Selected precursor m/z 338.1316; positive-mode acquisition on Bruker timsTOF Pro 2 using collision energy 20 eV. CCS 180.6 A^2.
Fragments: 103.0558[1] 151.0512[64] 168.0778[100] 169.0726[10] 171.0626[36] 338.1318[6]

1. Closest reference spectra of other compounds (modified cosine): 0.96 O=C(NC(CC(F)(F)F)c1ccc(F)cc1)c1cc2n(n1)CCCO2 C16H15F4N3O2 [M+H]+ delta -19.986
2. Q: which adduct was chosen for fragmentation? [M+H]+
3. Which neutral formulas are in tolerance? C16H17F2N3O3 (+1.6 ppm), C21H20ClNO (+2.9 ppm), C12H23ClF3NO4 (-7.3 ppm); 60 CHNOPSFCl formulas within 10 ppm
4. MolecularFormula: C16H17F2N3O3
5. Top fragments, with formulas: 171.0626 C9H9F2O+
6. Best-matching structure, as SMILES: c1ccc(C(C)NC(=O)c2cn3c(n2)COCC3)cc1OC(F)F
